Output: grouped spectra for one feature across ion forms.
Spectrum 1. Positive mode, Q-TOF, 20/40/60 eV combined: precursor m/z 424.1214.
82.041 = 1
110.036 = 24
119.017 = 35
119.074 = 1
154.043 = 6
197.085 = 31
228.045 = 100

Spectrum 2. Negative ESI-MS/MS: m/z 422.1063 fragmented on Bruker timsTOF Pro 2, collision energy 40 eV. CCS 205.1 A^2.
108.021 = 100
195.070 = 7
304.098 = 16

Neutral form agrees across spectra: 423.1141 from 424.1214 as [M+H]+, 423.1136 from 422.1063 as [M-H]-.
1. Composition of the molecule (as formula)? C18H22ClN5O3S
2. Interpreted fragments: from the [M-H]- precursor, 304.098 C14H15ClN5O-; 195.070 C10H12ClN2-; 108.021 C4H2N3O-
3. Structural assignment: O=C(Nc1ccnn1C1CCS(=O)(=O)C1)N1CCN(c2cccc(Cl)c2)CC1
